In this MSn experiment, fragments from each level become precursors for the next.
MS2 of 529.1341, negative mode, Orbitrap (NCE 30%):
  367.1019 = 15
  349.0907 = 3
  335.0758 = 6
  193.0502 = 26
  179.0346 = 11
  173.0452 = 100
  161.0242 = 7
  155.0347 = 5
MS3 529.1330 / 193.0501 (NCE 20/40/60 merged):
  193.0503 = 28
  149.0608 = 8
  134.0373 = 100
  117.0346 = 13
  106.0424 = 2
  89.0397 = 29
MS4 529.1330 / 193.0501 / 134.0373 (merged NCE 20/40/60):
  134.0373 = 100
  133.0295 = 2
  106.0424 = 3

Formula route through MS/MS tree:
C26H25O12-, minus C16H16O8 gives C10H9O4-, minus C2H3O2 gives C8H6O2-
adduct	[M-H]-
formula	C26H26O12
class	Organooxygen compounds / Alcohols and polyols
smiles	COc1ccc(C=CC(=O)OC2C(O)CC(O)(C(=O)O)CC2OC(=O)C=Cc2ccc(O)c(O)c2)cc1O
